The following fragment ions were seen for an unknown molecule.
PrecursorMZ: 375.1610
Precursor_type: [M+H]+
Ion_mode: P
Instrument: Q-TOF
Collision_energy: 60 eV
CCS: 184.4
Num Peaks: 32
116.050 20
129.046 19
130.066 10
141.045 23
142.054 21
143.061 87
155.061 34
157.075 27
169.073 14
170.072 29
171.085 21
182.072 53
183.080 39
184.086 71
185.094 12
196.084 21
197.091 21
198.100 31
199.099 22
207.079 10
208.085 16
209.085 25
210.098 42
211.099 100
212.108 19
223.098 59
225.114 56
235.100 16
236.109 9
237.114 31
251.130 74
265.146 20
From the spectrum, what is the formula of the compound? C17H22N6O2S
2D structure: CNS(=O)(=O)NC1CCN(c2nc3cc(C)nn3c3ccccc23)CC1
Identify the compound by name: methyl[(1-{2-methylpyrazolo[1,5-a]quinazolin-5-yl}piperidin-4-yl)sulfamoyl]amine
